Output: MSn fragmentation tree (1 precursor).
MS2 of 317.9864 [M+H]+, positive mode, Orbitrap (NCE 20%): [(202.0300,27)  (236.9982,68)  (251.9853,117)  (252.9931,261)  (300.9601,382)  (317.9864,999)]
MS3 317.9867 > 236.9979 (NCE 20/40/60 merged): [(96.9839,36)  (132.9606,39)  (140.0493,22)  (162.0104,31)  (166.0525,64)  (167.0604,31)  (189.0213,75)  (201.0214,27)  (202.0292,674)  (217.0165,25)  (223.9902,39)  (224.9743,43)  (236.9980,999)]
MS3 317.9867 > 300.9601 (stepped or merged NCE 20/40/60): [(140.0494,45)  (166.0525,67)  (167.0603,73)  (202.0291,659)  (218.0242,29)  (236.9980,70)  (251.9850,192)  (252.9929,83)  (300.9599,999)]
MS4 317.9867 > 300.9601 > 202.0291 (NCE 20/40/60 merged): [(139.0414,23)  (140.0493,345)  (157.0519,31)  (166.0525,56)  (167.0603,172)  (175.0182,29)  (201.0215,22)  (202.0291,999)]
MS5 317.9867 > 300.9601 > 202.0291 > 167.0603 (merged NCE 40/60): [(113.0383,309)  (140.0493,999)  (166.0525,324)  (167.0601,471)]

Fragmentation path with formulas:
C11H10Cl2N3O2S+ -(H3NO2S)-> C11H7Cl2N2+
C11H10Cl2N3O2S+ -(H3N)-> C11H7Cl2N2O2S+ -(ClO2S)-> C11H7ClN2+ -(Cl)-> C11H7N2+
What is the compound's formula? C11H9Cl2N3O2S. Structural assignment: c1(Nc2cccc(Cl)c2Cl)ncccc1S(N)(=O)=O.
